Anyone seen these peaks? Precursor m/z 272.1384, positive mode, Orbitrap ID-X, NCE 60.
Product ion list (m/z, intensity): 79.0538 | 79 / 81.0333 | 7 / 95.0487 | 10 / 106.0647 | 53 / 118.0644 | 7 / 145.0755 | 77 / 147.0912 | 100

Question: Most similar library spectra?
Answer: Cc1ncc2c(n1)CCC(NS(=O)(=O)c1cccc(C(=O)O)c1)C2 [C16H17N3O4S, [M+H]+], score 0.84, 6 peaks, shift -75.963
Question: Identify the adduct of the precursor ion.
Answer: [M+H]+
Question: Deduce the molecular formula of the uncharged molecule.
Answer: C15H17N3O2
Question: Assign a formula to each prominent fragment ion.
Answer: 147.0912 C9H11N2+, 145.0755 C9H9N2+, 106.0647 C7H8N+
Question: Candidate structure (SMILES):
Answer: Cc1ncc2c(n1)CCCC2NC(=O)Cc1ccco1
